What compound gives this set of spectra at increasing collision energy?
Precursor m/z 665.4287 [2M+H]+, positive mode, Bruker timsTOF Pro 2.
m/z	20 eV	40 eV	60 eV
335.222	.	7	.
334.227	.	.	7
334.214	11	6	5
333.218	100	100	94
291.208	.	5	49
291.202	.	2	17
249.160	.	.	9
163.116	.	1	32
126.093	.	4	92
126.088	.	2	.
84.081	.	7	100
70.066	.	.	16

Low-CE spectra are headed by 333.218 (C19H29N2O3+); high-CE spectra are headed by 84.081 (C5H10N+).
Question: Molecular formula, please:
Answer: C19H28N2O3
Question: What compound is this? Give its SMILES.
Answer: c1cc(C(C)C)cc(OCC(=O)NC2CCN(C(C)=O)CC2)c1C
